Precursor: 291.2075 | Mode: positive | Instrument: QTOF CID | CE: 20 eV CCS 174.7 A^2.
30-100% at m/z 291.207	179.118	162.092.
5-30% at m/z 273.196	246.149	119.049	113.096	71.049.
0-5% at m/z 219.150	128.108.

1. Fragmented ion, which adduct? [M+H]+
2. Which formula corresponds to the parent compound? C17H26N2O2
3. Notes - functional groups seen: amide, secondary amine, benzene ring
4. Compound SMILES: C(=O)(c1cccc(CNC(CC)C2CCCO2)c1)N(C)C
